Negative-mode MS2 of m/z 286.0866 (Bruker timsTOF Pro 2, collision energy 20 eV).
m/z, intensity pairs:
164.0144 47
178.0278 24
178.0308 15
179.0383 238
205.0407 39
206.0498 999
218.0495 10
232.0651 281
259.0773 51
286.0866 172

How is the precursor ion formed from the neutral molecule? [M-H]-
Which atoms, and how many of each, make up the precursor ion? C14H13ClN5-
What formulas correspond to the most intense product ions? 206.0498 C10H9ClN3-, 205.0407 C10H8ClN3-, 179.0383 C9H8ClN2-
Elemental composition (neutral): C14H14ClN5
Total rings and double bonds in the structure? 10
Identity: 1-(3-chlorophenyl)-N-[(1H-imidazol-2-yl)methyl]-5-methyl-1H-pyrazol-4-amine
What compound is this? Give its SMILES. Cc1c(NCc2ncc[nH]2)cnn1-c1cccc(Cl)c1
